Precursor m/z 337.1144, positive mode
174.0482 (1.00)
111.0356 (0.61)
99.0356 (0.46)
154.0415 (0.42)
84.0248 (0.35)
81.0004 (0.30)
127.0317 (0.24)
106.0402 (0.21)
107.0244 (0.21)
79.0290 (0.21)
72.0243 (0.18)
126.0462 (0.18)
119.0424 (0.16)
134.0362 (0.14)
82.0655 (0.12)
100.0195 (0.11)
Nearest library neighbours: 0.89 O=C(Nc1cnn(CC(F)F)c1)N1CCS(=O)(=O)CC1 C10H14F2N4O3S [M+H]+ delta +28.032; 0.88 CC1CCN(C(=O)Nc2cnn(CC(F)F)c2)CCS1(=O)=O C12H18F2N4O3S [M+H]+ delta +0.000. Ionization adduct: [M+H]+. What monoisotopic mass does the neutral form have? 336.1068. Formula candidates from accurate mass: C12H18F2N4O3S (+1.1 ppm), C17H15F3N2O2 (-4.3 ppm), C15H20F3O3P (-9.2 ppm), C7H16F4N8OS (-9.7 ppm); 84 CHNOPSFCl formulas within 10 ppm. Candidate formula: C12H18F2N4O3S. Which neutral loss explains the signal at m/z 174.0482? C6H13NO2S. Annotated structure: CC1CN(C(=O)Nc2cnn(CC(F)F)c2)CCS(=O)(=O)C1. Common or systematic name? N-[1-(2,2-difluoroethyl)-1H-pyrazol-4-yl]-6-methyl-1,1-dioxo-1lambda6,4-thiazepane-4-carboxamide. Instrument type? Bruker timsTOF Pro 2. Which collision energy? 60 eV. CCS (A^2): 176.8.
